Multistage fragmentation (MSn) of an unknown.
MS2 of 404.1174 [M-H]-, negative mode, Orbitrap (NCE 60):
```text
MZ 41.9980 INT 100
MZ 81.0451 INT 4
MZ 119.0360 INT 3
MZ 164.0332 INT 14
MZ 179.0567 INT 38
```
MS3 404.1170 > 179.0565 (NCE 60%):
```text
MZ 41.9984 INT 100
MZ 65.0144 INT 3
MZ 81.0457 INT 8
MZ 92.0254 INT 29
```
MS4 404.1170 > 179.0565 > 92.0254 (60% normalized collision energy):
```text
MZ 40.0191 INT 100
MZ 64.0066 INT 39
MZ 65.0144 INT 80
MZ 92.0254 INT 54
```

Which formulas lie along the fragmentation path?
C18H16F2N5O4- -(C11H9F2NO2)-> C7H7N4O2- -(C3H5NO2)-> C4H2N3-
Question: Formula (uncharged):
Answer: C18H17F2N5O4
Question: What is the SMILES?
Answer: Cn1ccnc1C1(CNC(=O)c2ccc(OC3CC3(F)F)cc2)NC(=O)NC1=O
